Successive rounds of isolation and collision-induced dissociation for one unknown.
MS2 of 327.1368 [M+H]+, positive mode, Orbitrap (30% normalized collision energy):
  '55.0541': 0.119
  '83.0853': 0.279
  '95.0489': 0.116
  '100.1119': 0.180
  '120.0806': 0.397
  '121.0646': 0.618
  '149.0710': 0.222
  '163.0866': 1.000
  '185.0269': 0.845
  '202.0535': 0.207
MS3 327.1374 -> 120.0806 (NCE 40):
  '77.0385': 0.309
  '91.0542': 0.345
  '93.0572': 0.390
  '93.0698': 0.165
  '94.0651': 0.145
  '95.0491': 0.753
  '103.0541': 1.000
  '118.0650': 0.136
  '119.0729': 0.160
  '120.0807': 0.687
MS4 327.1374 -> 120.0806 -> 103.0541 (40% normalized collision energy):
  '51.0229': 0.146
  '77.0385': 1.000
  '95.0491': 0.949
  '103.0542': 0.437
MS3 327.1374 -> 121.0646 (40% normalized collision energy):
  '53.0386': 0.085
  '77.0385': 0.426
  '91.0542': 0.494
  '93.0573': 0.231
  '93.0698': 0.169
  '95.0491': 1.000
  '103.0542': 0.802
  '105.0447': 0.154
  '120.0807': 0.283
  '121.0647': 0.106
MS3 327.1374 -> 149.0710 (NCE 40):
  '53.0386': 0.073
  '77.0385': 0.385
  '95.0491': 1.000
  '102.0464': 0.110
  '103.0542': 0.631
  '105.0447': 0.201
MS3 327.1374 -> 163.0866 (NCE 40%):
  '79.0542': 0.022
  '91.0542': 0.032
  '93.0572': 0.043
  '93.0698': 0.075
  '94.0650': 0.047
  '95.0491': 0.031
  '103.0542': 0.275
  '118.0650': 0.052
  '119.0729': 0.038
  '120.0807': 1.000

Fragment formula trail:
C15H23N2O4S+ -(C7H14N2O3S)-> C8H9O+
Give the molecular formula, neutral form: C15H22N2O4S. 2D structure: CC(O)c1ccc(S(=O)(=O)NC(=O)NC2CCCCC2)cc1. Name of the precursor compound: Hydroxyhexamide.
